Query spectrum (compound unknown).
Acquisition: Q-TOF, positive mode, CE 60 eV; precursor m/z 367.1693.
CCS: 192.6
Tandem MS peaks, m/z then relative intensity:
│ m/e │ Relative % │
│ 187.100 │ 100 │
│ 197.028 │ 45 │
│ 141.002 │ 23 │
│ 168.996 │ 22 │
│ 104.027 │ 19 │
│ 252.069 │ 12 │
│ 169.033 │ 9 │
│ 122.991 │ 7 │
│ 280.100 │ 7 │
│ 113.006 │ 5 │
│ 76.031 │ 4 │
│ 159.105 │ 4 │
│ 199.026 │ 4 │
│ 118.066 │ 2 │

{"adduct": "[M+H]+", "neutral_mass": "366.1613", "precursor_ion": "C18H27N2O4S+", "fragments": "252.069 C12H14NO3S+; 197.028 C9H9O3S+; 187.100 C12H13NO+; 169.033 C8H9O2S+; 168.996 C7H5O3S+; 141.002 C6H5O2S+; 122.991 C6H3OS+; 104.027 C7H4O+", "formula": "C18H26N2O4S", "rdbe": "7", "groups": "amide; tertiary amine; benzene ring; morpholine; pyrrolidine", "smiles": "c1(C(=O)N2CCCC2CN2CCOCC2)cccc(S(=O)(=O)CC)c1"}
